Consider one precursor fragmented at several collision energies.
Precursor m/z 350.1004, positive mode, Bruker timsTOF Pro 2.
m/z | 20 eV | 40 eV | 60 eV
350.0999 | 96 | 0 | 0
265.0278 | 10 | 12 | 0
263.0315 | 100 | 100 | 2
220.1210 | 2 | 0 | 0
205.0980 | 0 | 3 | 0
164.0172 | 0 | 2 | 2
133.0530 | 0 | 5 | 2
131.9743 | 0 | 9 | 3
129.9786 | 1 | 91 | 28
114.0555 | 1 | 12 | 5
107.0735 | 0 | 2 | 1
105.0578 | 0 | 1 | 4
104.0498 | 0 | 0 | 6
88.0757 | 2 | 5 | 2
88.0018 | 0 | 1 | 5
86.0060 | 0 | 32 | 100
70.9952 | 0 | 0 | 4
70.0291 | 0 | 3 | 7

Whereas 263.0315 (C12H11N2OS2+) is the most intense fragment under gentle conditions, 86.0060 (C3H4NS+) prevails under harsh ones.
Q: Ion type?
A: [M+H]+
Q: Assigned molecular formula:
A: C16H19N3O2S2
Q: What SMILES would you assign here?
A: c1sc(Sc2ccc(NC(=O)N3CCOCC3)c(C)c2)nc1C
